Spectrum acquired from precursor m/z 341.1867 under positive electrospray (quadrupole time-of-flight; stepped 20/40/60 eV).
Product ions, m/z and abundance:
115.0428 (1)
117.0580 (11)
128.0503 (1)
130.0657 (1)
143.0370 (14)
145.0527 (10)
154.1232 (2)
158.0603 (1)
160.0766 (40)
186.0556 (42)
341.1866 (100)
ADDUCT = [M+H]+
FORMULA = C20H24N2O3
FRAGMENTS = 186.0556 C11H8NO2+, 160.0766 C10H10NO+, 143.0370 C9H5NO+
GROUPS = amide; methoxy; benzene ring; pyridine; piperidine
NAME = 8-(3-methoxyquinoline-4-carbonyl)-2-oxa-8-azaspiro[5.5]undecane
SMILES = COc1cnc2ccccc2c1C(=O)N1CCCC2(CCCOC2)C1
